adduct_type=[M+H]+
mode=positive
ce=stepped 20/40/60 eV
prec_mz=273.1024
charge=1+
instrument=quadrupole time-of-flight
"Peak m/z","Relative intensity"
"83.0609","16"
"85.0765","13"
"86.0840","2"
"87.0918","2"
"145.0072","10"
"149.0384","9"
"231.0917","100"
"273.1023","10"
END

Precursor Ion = C10H17N4O3S+
Fragments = 231.0917 C8H15N4O2S+, 85.0765 C4H9N2+, 83.0609 C4H7N2+
Neutral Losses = C2H2O (ketene) to 231.0917
Formula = C10H16N4O3S
Groups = amide; sulfonamide; piperazine; pyrazole
Smiles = CC(=O)N1CCN(S(=O)(=O)c2cn[nH]c2C)CC1
